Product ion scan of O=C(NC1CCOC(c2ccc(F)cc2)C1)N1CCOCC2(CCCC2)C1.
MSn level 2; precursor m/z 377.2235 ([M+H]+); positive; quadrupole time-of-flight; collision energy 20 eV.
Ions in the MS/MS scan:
TALL | 135.0610 156.1388 182.1180 199.1447 255.1709 377.2238
MEDIUM | 161.0765 179.0872
Ion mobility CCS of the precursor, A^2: 192.3
